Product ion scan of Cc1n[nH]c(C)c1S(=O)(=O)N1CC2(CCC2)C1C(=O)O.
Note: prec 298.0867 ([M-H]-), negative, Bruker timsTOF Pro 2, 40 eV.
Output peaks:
strong (>30%): 95.0607 158.0153
medium (5-30%): 94.0530 77.9647 111.0444 110.0476 186.0341
weak (<5%): 122.0721 254.0954
CCS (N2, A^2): 171.6
